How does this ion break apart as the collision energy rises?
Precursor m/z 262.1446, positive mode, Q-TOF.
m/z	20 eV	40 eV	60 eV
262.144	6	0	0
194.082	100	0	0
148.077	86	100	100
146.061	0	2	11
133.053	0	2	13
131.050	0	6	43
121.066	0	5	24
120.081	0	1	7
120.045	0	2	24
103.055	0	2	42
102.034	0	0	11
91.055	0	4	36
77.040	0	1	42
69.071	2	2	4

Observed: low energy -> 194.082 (C10H12NO3+) base peak; high energy -> 148.077 (C9H10NO+) base peak.
Question: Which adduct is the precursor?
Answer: [M+H]+
Question: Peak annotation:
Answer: 194.082 C10H12NO3+; 148.077 C9H10NO+; 146.061 C9H8NO+; 133.053 C8H7NO+; 131.050 C9H7O+; 121.066 C8H9O+; 120.045 C7H6NO+; 103.055 C8H7+
Question: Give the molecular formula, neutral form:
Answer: C15H19NO3
Question: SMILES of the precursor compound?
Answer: c1ccc2c(c1)C(C(=O)O)N(CC=C(C)C)CCO2
Question: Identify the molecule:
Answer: 4-(3-methylbut-2-en-1-yl)-2,3,4,5-tetrahydro-1,4-benzoxazepine-5-carboxylic acid
